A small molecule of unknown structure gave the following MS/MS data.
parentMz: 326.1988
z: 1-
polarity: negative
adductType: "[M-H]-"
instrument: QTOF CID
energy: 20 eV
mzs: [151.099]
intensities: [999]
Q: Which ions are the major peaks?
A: 151.099 C7H11N4-
Q: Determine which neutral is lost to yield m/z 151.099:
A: C11H13NO
Q: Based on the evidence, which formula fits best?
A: C18H25N5O
Q: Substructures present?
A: urea, benzene ring, piperidine
Q: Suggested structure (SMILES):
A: Cc1cc(C)c(CNC(=O)N2CCC(c3nnc[nH]3)CC2)c(C)c1
